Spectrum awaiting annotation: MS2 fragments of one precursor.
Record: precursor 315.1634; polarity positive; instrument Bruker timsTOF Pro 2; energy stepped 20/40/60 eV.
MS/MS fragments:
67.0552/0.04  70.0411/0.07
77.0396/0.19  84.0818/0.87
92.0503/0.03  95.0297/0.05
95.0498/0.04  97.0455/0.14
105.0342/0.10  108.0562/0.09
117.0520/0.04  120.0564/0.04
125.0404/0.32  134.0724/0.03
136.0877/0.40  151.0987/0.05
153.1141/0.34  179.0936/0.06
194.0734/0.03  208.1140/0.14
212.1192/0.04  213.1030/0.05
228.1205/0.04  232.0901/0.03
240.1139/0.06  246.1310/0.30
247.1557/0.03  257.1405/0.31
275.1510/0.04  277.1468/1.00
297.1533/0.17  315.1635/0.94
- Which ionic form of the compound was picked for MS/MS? [M+H]+
- Molecular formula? C14H20F2N4O2
- Resolved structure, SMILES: O=C(N1CCCCC1c1nc[nH]n1)C(F)(F)C1(O)CCCC1
